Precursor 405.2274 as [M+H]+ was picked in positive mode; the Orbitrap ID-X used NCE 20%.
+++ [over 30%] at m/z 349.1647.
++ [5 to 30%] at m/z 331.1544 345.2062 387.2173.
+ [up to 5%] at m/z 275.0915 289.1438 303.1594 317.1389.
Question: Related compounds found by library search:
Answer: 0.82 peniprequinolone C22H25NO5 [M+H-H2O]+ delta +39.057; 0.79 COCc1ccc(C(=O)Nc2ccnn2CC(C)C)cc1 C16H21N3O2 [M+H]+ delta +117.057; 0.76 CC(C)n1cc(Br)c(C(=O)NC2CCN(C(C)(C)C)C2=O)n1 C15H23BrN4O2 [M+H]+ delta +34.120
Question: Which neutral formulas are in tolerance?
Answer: C23H32O6 (+0.6 ppm), C18H35F3O4S (-1.7 ppm), C20H24N10 (+3.9 ppm), C24H33FO2S (+3.9 ppm); 40 CHNOPSFCl formulas within 5 ppm
Question: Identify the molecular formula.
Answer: C23H32O6
Question: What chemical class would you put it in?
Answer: 1-benzopyrans
Question: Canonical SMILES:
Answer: CCCC(CC(=O)O)c1c(OC)c(CC=C(C)C)c(O)c2c1OC(C)C(C)C2=O
